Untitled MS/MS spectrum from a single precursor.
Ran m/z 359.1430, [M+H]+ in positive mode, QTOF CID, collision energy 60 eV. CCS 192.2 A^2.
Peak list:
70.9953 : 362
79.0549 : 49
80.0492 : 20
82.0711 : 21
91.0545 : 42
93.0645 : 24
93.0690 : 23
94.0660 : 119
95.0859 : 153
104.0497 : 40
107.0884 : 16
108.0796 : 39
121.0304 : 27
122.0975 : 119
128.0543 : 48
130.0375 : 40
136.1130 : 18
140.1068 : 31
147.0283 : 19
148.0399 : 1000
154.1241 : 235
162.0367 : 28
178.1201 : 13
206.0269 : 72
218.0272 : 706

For [M+H]+ the neutral molecule weighs 359.1430 - 1.0073 = 358.1357.
Entry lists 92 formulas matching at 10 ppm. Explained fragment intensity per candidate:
C12H22N8OS2 -0.2 ppm, 98%
C19H22N2O3S +1.7 ppm, 97%
C9H20F2N8O3S +2.8 ppm, 98%
C13H23N6O2PS +4.6 ppm, 99%
Fragment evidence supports C19H22N2O3S and C13H23N6O2PS equally; accepted formula C19H22N2O3S at +1.7 ppm with RDBE 10.
Given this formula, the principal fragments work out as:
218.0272 C11H8NO2S+, loss of C8H15NO
206.0269 C10H8NO2S+, loss of C9H15NO
154.1241 C9H16NO+, loss of C10H7NO2S
122.0975 C8H12N+, loss of C11H11NO3S
108.0796 C7H10N+, loss of C12H13NO3S
95.0859 C7H11+, loss of C12H12N2O3S
94.0660 C6H8N+, loss of C13H15NO3S
91.0545 C7H7+, loss of C12H16N2O3S
79.0549 C6H7+, loss of C13H16N2O3S
Matched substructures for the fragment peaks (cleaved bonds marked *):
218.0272 *Cc1csc(-c2ccc(C(=O)O)cc2)n1
206.0269 *c1csc(-c2ccc(C(=O)O)cc2)n1
154.1241 *CN1CC2CCC(O)CC2C1
122.0975 *C1CCC2CN(*)CC2C1
The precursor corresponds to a C19H22N2O3S species with structure C1C2CC(O)CCC2CN1Cc1csc(-c2ccc(C(=O)O)cc2)n1.
